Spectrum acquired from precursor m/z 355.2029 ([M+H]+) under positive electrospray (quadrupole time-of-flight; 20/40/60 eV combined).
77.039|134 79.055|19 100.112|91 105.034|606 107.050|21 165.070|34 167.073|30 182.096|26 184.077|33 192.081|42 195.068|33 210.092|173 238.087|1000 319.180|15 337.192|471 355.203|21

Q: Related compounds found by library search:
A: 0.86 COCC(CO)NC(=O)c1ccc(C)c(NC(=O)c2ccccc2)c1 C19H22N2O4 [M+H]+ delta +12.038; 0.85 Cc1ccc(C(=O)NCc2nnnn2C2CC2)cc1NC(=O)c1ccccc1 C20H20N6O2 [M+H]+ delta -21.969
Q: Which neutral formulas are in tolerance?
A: C19H31O4P (-1.1 ppm), C21H26N2O3 (+3.6 ppm), C19H28F2N2S (+4.2 ppm); 43 CHNOPSFCl formulas within 10 ppm
Q: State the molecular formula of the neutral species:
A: C21H26N2O3
Q: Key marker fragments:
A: 105.034 = benzoyl, 77.039 = phenyl
Q: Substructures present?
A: amide, alcohol, benzene ring
Q: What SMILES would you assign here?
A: c1ccccc1C(=O)Nc1cc(C(=O)N(CC)CC(C)(C)O)ccc1C
